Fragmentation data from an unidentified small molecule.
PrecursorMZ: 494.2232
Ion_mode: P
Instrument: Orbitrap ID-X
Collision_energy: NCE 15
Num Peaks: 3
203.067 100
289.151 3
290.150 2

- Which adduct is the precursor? [M+H]+
- Formula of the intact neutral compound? C28H29F2N3O3
- Molecular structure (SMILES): COC(=O)C(Cc1ccccc1)NC(=O)N1CCN(C(c2ccc(F)cc2)c2ccc(F)cc2)CC1
